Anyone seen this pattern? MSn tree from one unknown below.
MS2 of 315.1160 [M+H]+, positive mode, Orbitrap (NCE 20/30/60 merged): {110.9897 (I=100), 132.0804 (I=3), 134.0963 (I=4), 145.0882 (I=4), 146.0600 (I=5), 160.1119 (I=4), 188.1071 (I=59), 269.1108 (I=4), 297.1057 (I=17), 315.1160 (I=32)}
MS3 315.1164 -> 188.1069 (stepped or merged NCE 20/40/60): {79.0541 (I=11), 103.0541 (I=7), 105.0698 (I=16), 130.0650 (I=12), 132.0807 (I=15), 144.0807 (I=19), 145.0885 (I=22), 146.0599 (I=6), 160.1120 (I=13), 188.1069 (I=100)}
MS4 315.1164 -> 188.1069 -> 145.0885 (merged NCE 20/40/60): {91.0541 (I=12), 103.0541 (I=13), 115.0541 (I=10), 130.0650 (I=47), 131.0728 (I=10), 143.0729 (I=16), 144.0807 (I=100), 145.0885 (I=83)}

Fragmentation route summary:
C17H19N2O2S+ -(C5H5NOS)-> C12H14NO+ -(C2H3O)-> C10H11N+
Q: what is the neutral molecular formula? C17H18N2O2S. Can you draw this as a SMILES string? C1(NC(=O)c2cccs2)CCN(c2cc(C)cc(C)c2)C1=O.
